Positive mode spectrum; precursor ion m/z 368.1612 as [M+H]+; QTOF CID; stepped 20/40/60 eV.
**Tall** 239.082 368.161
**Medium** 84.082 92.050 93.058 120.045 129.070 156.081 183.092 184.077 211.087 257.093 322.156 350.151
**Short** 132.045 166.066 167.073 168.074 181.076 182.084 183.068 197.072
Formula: C20H21N3O4
Smiles: O=C(Cc1cccnc1)Nc1cccc(C(=O)N2CCCCC2C(=O)O)c1
